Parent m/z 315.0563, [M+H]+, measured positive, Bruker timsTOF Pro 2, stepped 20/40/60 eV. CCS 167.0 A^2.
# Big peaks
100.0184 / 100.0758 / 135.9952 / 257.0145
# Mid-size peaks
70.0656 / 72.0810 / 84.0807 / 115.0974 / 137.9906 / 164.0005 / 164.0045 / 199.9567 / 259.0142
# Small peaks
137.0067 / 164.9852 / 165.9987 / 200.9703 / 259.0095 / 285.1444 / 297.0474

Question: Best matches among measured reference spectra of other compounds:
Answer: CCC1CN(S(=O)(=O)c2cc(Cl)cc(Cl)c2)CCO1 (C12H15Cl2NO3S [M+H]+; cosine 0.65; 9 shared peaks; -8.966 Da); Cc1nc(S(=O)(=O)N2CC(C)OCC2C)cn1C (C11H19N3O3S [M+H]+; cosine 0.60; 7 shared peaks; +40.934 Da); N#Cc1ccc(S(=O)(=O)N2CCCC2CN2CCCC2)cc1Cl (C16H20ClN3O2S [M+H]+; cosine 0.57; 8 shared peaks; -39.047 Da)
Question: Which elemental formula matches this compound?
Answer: C13H15ClN2O3S
Question: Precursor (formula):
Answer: C13H16ClN2O3S+
Question: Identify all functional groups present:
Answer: nitrile, sulfonamide, benzene ring, morpholine, aryl chloride
Question: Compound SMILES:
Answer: CC1CN(S(=O)(=O)c2ccc(C#N)c(Cl)c2)C(C)CO1
